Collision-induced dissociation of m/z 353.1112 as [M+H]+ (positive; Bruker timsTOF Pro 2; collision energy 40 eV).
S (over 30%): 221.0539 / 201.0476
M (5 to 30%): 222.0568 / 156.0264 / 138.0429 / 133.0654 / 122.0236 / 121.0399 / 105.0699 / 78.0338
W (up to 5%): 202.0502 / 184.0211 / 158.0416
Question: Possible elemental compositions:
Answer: C17H15F3N2O3 (+1.3 ppm), C11H17F5N2O5 (-5.2 ppm), C19H16N2O5 (-5.7 ppm), C9H20ClF3N6OS (-5.9 ppm); 105 CHNOPSFCl formulas within 10 ppm
Question: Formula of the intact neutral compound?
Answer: C17H15F3N2O3
Question: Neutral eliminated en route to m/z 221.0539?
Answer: C9H8O
Question: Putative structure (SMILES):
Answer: c1(OCC(F)(F)F)ccc(C(=O)NC2CCOc3ccccc32)cn1
